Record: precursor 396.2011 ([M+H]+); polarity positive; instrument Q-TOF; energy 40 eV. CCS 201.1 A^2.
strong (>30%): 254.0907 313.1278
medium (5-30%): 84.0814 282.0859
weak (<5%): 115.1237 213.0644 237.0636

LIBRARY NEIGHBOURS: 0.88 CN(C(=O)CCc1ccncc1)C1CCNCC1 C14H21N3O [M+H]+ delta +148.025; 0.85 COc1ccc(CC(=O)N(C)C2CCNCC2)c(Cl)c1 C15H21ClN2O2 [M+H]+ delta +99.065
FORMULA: C19H24F3N5O
SMILES: Cc1nn(-c2ccc(C(F)(F)F)cn2)c(C)c1CC(=O)N(C)C1CCNCC1
